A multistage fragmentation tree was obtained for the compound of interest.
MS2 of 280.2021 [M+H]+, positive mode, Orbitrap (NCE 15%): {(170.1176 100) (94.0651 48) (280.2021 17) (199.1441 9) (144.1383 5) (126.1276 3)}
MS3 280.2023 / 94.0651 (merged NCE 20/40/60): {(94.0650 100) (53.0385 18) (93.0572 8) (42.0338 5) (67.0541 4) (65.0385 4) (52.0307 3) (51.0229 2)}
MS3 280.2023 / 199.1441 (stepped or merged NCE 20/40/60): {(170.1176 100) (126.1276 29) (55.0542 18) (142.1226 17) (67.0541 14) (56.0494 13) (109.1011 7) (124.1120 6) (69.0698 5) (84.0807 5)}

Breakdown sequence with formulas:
C15H26N3O2+, minus C9H18N2O2 gives C6H8N+
C15H26N3O2+, minus C5H7N gives C10H19N2O2+
{"formula": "C15H25N3O2", "smiles": "N(Cc1cccn1C)C(=O)N1CCC(CC)(CO)CC1"}
